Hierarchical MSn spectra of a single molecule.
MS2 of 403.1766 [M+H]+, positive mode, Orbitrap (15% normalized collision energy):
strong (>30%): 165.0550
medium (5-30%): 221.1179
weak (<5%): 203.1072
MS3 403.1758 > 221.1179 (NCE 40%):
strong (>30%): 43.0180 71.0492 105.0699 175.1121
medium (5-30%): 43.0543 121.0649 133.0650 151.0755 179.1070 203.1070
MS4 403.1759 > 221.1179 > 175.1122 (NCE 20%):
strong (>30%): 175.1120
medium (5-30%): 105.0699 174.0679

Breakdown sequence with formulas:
C22H27O7+ -(C9H10O4)-> C13H17O3+ -(CH2O2)-> C12H15O+
Determine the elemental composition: C22H26O7. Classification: Azaphilones. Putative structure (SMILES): CCCC1=CC2=C(CO1)C(=O)C(C)(O)C(OC(=O)c1c(C)cc(OC)cc1O)C2.
